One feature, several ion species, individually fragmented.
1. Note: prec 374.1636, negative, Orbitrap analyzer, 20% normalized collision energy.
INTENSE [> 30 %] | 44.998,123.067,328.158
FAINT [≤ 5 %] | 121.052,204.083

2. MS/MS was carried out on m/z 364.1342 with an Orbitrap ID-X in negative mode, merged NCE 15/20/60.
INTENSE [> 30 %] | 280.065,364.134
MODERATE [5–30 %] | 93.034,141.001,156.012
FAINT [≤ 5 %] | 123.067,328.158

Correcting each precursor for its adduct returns 329.1654 from 374.1636 as [M+HCOO]-, 329.1648 from 364.1342 as [M+Cl]-.
FORMULA	C17H20FN5O
FRAGMENTS	from the [M+HCOO]- precursor, 328.158 C17H19FN5O-, 123.067 C5H7N4-
SMILES	O=C(NCC1(Cc2ccc(F)cc2)CC1)N1CCn2ncnc2C1
